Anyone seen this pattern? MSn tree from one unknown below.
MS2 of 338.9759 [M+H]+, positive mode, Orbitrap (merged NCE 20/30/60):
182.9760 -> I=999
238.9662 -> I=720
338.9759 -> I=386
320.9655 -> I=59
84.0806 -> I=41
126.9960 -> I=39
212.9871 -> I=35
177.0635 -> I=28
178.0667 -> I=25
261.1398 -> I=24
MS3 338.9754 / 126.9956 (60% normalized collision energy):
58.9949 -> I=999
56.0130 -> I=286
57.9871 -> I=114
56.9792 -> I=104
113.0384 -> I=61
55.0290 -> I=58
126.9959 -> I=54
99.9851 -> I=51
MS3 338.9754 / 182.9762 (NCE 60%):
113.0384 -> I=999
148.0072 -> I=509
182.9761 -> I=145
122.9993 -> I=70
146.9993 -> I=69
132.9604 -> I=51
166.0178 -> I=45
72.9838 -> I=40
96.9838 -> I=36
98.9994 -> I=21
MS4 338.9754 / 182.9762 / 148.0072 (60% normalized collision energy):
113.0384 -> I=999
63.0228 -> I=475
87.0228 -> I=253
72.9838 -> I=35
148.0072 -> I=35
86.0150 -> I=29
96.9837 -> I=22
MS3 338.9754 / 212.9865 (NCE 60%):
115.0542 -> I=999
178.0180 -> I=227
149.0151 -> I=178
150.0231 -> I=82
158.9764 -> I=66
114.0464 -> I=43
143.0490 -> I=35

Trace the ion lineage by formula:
C14H9Cl2N2O2S+, minus C10H6Cl2O gives C4H3N2OS+
C14H9Cl2N2O2S+, minus C5H4N2O2S gives C9H5Cl2+, minus Cl gives C9H5Cl+
C14H9Cl2N2O2S+, minus C4H2N2OS gives C10H7Cl2O+
Which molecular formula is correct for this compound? C14H8Cl2N2O2S. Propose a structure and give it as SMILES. O=C(Nc1nccs1)c1ccc(-c2ccc(Cl)cc2Cl)o1.
